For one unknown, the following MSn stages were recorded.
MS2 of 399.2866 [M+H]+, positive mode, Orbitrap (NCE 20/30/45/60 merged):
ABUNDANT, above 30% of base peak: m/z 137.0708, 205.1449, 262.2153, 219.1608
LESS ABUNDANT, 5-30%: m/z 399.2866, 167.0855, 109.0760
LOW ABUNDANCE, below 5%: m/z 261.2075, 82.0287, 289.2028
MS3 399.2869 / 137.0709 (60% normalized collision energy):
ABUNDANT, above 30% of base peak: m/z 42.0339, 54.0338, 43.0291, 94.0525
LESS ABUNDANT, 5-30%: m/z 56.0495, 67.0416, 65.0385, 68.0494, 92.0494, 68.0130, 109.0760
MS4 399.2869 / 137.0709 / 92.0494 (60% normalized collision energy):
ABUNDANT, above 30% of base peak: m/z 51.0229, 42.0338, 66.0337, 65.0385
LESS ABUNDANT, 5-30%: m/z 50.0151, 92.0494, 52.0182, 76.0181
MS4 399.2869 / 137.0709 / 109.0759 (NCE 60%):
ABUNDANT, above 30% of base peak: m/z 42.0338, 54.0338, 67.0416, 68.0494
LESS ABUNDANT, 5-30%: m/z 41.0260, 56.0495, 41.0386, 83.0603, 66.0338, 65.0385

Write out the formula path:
C22H35N6O+, minus C15H26N4 gives C7H9N2O+, minus CH3NO gives C6H6N+
C22H35N6O+, minus C15H26N4 gives C7H9N2O+, minus CO gives C6H9N2+
Molecular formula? C22H34N6O
Inferred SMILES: c1(C(=O)N(Cc2cc(C)nc(N3CCCCC3)n2)CC(C)C)cn(C)nc1CC
